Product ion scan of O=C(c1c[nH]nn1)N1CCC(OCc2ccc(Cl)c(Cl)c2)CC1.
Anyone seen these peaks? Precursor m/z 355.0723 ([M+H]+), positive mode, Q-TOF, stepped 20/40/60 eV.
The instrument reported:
strong (>30%): 158.9766 [C7H5Cl2+]
medium (5-30%): 82.0656 [C5H8N+] 123.0001 [C7H4Cl+] 258.0451 [C12H14Cl2NO+]
weak (<5%): 70.0293 [C3H4NO+] 84.0814 [C5H10N+] 96.0197 [C3H2N3O+] 179.0932 [C8H11N4O+] 195.0881 [C8H11N4O2+] 355.0730 [C15H17Cl2N4O2+]
Ion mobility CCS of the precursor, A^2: 179.0
